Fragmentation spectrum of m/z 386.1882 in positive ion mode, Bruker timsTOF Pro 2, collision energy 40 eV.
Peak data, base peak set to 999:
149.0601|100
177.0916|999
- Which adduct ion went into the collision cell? [M+H]+
- Formula: C21H24FN3O3
- State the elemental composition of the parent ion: C21H25FN3O3+
- Proposed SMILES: CC(C)(C(=O)NC1CCN(c2ncccc2F)C1)c1ccc2c(c1)OCCO2
